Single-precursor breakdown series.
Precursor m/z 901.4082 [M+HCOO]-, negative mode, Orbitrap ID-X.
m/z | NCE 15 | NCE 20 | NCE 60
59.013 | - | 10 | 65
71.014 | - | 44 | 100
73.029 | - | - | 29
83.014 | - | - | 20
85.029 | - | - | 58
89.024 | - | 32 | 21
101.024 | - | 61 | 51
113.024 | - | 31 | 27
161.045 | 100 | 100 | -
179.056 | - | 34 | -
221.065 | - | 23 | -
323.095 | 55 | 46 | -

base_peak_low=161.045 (C6H9O5-); base_peak_high=71.014 (C3H3O2-)
{"fragments": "221.065 C8H13O7-, 179.056 C6H11O6-, 161.045 C6H9O5-, 113.024 C5H5O3-, 101.024 C4H5O3-, 89.024 C3H5O3-, 85.029 C4H5O2-, 83.014 C4H3O2-", "formula": "C42H64O18", "smiles": "C=C1C(C2=CC(=O)OC2)CCC2(O)C1CC1C2CCC2CC(OC3OC(C)C(OC4OC(COC5OC(CO)C(O)C(O)C5O)C(O)C(O)C4O)C(OC)C3O)CCC21C"}
